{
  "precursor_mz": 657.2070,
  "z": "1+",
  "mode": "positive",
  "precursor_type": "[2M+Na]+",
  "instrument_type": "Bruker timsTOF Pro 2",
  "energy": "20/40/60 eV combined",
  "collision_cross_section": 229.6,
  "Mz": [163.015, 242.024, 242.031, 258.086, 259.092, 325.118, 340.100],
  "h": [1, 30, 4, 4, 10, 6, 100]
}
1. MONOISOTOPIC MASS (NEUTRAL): 317.1100
2. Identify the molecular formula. C12H14F3N5O2
3. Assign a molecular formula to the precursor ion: C24H28F6N10NaO4+
